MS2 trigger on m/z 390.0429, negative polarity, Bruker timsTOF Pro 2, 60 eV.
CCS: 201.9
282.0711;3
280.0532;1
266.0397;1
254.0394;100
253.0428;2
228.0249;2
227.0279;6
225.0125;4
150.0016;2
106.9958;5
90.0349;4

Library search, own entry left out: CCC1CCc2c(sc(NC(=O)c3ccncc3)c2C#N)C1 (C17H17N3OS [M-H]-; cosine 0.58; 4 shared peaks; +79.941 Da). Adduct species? [M-H]-. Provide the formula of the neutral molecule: C16H14ClN5O3S. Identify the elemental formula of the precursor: C16H13ClN5O3S-. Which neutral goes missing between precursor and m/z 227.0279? C4H6ClN3O2. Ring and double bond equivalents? 12. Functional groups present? carboxylic acid; thiophene; pyrimidine. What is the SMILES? O=C(O)Cn1cc(C=C(Cl)c2nc3sc4c(c3c(=O)[nH]2)CCCC4)nn1.
